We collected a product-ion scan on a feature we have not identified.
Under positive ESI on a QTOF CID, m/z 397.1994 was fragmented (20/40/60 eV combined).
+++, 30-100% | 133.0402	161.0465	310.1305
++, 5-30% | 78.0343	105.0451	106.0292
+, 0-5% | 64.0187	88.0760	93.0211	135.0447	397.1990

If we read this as [M+H]+, the neutral should be 397.1994 - 1.0073 = 396.1921 Da.
Even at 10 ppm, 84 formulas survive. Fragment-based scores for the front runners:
C17H25FN6O4 0.0 ppm, 100%
C18H29N4O4P -1.3 ppm, 100%
C19H29ClN4O3 -1.8 ppm, 100%
C20H24N6O3 +2.9 ppm, 100%
C20H32N2O2S2 +4.0 ppm, 100%
Tie-break: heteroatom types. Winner C20H24N6O3 (+2.9 ppm, RDBE 12); runner-up C17H25FN6O4 needs more element kinds.
Annotated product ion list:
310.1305 C16H16N5O2+, loss of morpholine (C4H9NO)
161.0465 C7H5N4O+, loss of C13H20N2O2
88.0760 C4H10NO+, loss of C16H15N5O2
78.0343 C5H4N+, loss of C15H21N5O3
Annotated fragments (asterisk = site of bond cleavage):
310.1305 *C(CNC(=O)c1cnc2c(c1)nnn2C)c1ccc(OC)cc1
161.0465 *C(=O)c1cnc2c(c1)nnn2C
88.0760 *N1CCOCC1
Pretty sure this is c1(OC)ccc(C(CNC(=O)c2cnc3c(c2)nnn3C)N2CCOCC2)cc1 - formula checks out as C20H24N6O3.
